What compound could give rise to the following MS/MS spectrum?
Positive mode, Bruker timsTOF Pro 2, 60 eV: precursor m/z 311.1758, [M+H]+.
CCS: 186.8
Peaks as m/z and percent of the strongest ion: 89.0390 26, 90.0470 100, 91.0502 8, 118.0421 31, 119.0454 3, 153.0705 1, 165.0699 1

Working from [M+H]+: M = 311.1758 - 1.0073 = 310.1685 Da.
Exam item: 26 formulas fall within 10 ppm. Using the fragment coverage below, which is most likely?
C19H22N2O2 +1.3 ppm, 98%
C16H23FN2O3 -2.4 ppm, 99%
C12H19FN8O +6.2 ppm, 98%
C16H26N2O2S -9.6 ppm, 97%
Result: C19H22N2O2 (+1.3 ppm, RDBE 10). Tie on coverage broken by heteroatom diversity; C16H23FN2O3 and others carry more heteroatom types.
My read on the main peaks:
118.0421 C8H6O+, loss of C11H17N2O
90.0470 C7H6+, loss of C12H17N2O2
89.0390 C7H5+, loss of C12H18N2O2
Substructures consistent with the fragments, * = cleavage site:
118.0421 *Cc1ccc(C(*)=O)cc1
90.0470 *Cc1ccc(*)cc1
89.0390 *Cc1ccc(*)cc1
Formula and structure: C19H22N2O2; O=C(c1ccc(COc2ccccc2)cc1)N1CCCNCC1
